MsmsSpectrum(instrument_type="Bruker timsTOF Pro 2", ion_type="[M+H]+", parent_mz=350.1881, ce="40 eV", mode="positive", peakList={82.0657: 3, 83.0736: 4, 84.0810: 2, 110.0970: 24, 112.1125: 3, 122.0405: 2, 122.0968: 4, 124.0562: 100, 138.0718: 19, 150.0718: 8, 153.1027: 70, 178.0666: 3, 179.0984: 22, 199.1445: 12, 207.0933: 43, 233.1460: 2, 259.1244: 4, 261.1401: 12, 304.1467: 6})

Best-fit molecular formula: C18H24FN3O3
In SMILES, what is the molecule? CCOC(=O)NC1CCN(C2CCN(c3ccccc3F)C2=O)CC1
